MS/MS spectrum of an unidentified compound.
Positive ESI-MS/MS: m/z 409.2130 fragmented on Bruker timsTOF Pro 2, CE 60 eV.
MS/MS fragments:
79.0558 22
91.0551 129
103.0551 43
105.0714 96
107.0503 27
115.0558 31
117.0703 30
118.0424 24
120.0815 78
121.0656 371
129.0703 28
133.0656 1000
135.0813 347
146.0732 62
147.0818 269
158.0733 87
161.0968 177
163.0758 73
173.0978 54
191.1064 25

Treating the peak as [M+H]+ leaves a neutral of 409.2130 - 1.0073 = 408.2057 Da.
Accurate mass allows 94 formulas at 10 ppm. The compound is C24H28N2O4 (+2.0 ppm, 12 rings plus double bonds).
Assign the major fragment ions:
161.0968 C11H13O+, loss of C13H16N2O3
147.0818 C10H11O+, loss of C14H18N2O3
135.0813 C9H11O+, loss of C15H18N2O3
133.0656 C9H9O+, loss of C15H20N2O3
121.0656 C8H9O+, loss of C16H20N2O3
Fragment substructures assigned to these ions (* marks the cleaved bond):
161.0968 *c1ccc(C2(*)CCOCC2)cc1
Annotation: COc1ccc(C2(C(=O)NC3CCN(c4ccc(C)cc4)C3=O)CCOCC2)cc1, C24H28N2O4
Closely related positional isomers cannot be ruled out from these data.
